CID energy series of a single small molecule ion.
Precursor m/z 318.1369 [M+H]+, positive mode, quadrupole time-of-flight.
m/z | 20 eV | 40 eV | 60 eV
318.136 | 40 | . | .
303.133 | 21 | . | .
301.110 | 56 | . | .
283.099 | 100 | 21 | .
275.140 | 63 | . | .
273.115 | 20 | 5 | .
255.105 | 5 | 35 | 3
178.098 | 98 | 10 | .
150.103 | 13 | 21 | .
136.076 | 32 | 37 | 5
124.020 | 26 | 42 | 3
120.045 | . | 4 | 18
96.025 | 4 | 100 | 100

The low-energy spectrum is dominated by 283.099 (C15H12FN4O+), the high-energy spectrum by 96.025 (C5H3FN+).
FORMULA	C15H16FN5O2
SMILES	n1cc(F)ccc1C(=O)NC1CCC(=O)NC1c1ccnn1C
NAME	5-fluoro-N-[(2R,3R)-2-(1-methyl-1H-pyrazol-5-yl)-6-oxopiperidin-3-yl]pyridine-2-carboxamide
